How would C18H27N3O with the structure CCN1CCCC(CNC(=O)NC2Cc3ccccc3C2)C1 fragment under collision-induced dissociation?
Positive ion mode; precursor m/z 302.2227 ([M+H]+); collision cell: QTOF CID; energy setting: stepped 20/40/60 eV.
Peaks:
# Low
141.1032 [C7H13N2O+], 98.0973 [C6H12N+], 91.0550 [C7H7+]
# Mid
143.1554 [C8H19N2+], 126.1286 [C8H16N+], 124.1131 [C8H14N+], 117.0707 [C9H9+], 115.0552 [C9H7+], 72.0812 [C4H10N+]
# High
302.2232 [C18H28N3O+], 169.1347 [C9H17N2O+]
